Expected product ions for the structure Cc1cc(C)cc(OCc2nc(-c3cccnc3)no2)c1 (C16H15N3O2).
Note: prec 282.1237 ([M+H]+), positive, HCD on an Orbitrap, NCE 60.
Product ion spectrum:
strong (>30%): 105.044
medium (5-30%): 121.039 161.058
